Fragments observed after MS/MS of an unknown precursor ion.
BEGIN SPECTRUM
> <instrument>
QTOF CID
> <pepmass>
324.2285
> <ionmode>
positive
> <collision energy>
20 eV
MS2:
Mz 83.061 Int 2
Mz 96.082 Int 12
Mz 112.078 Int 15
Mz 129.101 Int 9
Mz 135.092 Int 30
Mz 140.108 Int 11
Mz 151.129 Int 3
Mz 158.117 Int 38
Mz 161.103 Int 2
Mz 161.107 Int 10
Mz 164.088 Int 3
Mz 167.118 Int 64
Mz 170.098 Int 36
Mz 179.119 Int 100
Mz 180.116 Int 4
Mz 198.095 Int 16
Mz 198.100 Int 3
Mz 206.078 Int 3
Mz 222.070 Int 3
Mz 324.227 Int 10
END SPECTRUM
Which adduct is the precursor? [M+H]+. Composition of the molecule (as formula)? C17H29N3O3. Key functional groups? alcohol; secondary amine; pyrazole. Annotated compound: 3-ethoxy-1-[({[(2R,3S)-2-(1-methyl-1H-pyrazol-4-yl)oxan-3-yl]methyl}amino)methyl]cyclobutan-1-ol. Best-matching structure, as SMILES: CCOC1CC(O)(CNCC2CCCOC2c2cnn(C)c2)C1.
